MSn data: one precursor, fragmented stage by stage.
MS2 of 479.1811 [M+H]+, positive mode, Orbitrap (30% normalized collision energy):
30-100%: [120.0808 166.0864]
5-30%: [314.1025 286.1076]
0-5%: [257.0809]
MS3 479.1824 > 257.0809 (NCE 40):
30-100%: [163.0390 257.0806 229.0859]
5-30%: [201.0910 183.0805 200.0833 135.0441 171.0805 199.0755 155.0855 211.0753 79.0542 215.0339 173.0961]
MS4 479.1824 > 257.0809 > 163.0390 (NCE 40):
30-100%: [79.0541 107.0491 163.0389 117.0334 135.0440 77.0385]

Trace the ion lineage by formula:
C26H27N2O7+ -(C11H14N2O3)-> C15H13O4+
FORMULA: C26H26N2O7
NAME: EiM07-17378
SMILES: O=C(COc1ccc2c3c(c(=O)oc2c1)CCCC3)NCC(=O)NC(Cc1ccccc1)C(=O)O
